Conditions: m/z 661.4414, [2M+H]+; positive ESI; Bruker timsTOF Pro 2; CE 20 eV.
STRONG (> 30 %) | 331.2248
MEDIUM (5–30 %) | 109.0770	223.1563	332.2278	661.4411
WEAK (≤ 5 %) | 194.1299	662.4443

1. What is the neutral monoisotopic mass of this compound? 330.2168
2. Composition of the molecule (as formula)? C17H26N6O
3. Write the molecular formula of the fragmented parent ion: C34H53N12O2+
4. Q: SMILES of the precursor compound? Cc1n[nH]c(C)c1CNCC1CCC(=O)N(C)C1c1cnn(C)c1
